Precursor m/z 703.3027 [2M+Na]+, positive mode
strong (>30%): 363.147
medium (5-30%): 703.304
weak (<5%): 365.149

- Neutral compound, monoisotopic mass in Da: 340.1569
- Formula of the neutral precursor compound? C15H24N4O3S
- Ion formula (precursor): C30H48N8NaO6S2+
- MS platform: Bruker timsTOF Pro 2
- CE: 20 eV
- CCS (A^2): 259.1
